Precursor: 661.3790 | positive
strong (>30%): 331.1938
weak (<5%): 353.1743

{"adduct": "[2M+H]+", "formula": "C18H23FN4O", "instrument": "Bruker timsTOF Pro 2", "collision_energy": "20 eV", "ccs": "257.4"}
